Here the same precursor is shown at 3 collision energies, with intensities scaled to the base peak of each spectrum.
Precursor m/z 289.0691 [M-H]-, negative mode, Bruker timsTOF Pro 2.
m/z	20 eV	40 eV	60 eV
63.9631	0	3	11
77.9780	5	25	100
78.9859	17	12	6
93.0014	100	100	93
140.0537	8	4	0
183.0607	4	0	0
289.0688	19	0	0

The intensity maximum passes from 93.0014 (C2H5O2S-) at low energy to 77.9780 (CH2O2S-) at high energy.
{"fragments": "93.0014 C2H5O2S-; 78.9859 CH3O2S-; 77.9780 CH2O2S-; 63.9631 O2S-", "formula": "C11H18N2O3S2", "smiles": "Cc1ccsc1CN(C)C(=O)NCCS(C)(=O)=O"}
